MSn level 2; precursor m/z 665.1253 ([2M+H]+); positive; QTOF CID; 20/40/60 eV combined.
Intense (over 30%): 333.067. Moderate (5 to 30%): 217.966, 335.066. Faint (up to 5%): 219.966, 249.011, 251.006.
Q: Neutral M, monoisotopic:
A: 332.0598
Q: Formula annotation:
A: C13H17ClN2O4S
Q: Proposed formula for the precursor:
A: C26H35Cl2N4O8S2+
Q: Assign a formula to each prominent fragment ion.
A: 333.067 C13H18ClN2O4S+, 217.966 C7H5ClNO3S+
Q: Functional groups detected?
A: amide; sulfonamide; benzene ring; aryl chloride
Q: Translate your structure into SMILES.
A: O=S(N)(=O)c1ccc(C(=O)N(C)CC2CCCO2)c(Cl)c1
